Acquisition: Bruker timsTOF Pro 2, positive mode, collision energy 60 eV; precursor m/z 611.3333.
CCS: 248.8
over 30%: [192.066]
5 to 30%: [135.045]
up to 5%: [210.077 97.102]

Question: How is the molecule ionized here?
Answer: [2M+H]+
Question: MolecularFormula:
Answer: C17H23NO4
Question: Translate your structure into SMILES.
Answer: CC1CCCCC1OCC(=O)NCc1cccc(C(=O)O)c1
